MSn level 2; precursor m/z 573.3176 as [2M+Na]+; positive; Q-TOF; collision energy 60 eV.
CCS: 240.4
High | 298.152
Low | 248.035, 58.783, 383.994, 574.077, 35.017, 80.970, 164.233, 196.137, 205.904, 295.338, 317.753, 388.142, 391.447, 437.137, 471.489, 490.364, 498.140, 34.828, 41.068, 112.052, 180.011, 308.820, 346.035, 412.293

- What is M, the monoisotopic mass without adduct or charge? 275.1634
- Based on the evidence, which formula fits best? C15H21N3O2
- Identity: N-[(2S,3S)-2-(1-methyl-1H-imidazol-2-yl)oxolan-3-yl]-[1,1'-bi(cyclopropane)]-2-carboxamide
- Candidate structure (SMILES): Cn1ccnc1C1OCCC1NC(=O)C1CC1C1CC1
